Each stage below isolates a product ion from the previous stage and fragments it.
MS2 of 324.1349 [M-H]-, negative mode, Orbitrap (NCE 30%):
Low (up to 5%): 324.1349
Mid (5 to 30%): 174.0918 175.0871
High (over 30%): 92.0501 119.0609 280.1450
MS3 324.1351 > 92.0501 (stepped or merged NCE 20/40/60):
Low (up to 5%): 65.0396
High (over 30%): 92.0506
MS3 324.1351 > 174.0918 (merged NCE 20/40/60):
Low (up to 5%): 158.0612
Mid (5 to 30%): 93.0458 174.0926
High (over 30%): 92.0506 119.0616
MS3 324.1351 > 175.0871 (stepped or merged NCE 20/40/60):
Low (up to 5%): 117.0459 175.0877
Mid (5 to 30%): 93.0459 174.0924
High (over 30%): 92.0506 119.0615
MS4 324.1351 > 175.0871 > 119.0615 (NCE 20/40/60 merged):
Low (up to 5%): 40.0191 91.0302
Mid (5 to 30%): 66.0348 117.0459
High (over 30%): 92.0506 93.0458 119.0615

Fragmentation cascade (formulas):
C18H18N3O3- -(C12H12N2O3)-> C6H6N-
C18H18N3O3- -(C7H6N2O2)-> C11H12NO-
C18H18N3O3- -(C8H7NO2)-> C10H11N2O- -(C3H4O)-> C7H7N2-
Give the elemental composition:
C18H19N3O3
2D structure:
O=C(O)c1cccc(N2CCCC(C(=O)Nc3ccccc3)C2)n1
